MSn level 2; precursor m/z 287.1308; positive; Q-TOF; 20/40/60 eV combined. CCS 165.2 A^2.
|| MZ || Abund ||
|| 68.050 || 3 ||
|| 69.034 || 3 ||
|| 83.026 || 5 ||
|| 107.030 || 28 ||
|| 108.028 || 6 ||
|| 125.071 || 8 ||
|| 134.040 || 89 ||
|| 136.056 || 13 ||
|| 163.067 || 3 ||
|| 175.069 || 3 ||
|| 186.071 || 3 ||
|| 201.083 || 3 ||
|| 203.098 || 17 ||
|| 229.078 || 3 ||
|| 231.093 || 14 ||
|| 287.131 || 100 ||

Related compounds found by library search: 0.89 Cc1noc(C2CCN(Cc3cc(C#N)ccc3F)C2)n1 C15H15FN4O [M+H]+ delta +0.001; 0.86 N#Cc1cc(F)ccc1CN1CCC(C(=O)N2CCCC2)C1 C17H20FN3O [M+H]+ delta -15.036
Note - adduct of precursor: [M+H]+
Give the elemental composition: C15H15FN4O
Can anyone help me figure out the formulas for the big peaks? 231.093 C13H12FN2O+; 203.098 C12H12FN2+; 136.056 C8H7FN+; 134.040 C8H5FN+; 107.030 C7H4F+
Degrees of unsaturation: 10
Q: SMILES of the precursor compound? Cc1noc(C2CCN(Cc3cc(F)ccc3C#N)C2)n1
